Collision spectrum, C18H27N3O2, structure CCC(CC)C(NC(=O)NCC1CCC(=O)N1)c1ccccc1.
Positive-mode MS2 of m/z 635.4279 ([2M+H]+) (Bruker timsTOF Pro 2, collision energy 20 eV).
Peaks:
LARGE (over 30%): [318.2185 [C18H28N3O2+]]
MEDIUM (5 to 30%): [158.0931 [C6H12N3O2+], 635.4245]
SMALL (up to 5%): [115.0876 [C5H11N2O+]]
CCS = 254.7
